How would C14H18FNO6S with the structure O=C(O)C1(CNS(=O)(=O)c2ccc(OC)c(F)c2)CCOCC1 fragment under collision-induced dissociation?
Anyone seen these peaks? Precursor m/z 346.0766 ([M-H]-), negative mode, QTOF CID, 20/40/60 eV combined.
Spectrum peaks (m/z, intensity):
125.0279 46
188.9902 28 C6H4FNO3S-
204.0139 100 C7H7FNO3S-
346.0778 38 C14H17FNO6S-
